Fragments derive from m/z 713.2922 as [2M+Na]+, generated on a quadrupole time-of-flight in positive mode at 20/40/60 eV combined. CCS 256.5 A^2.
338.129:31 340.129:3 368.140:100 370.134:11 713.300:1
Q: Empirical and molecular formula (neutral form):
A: C18H23N3O2S
